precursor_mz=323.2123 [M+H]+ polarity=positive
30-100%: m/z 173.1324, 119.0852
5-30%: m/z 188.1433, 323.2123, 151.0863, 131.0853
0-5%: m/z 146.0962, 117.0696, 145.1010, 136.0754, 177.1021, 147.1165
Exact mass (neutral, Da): 322.2045
Which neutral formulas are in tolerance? C21H26N2O (+1.6 ppm), C13H30N4O3S (+3.6 ppm), C11H27FN8S (-4.1 ppm); 8 CHNOPSFCl formulas within 5 ppm
Molecular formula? C21H26N2O
Fragment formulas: 188.1433 C13H18N+, 173.1324 C13H17+, 131.0853 C10H11+, 119.0852 C9H11+, 117.0696 C9H9+
Precursor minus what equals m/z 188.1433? C8H9NO
Please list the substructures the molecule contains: amide, benzene ring
Any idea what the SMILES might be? CCc1ccc(CC(C)(C)C=NNC(=O)Cc2ccccc2)cc1
Instrument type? Orbitrap ID-X
CE: NCE 20
